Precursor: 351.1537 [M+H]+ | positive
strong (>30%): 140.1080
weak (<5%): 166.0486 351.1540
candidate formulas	C12H22F4N2O5 (-0.2 ppm), C15H21F3N2O4 (+3.1 ppm), C10H22ClF3N6O2 (+5.5 ppm), C23H23ClO (+7.7 ppm), C10H20ClFN10O (-8.5 ppm); 71 CHNOPSFCl formulas within 10 ppm
formula	C15H21F3N2O4
fragments	166.0486 C6H7F3NO+, 140.1080 C8H14NO+
smiles	O=C(O)CCC1CCCCN1C(=O)C1CC(=O)N(CC(F)(F)F)C1
instrument	Bruker timsTOF Pro 2
collision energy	20/40/60 eV combined
ccs	175.0
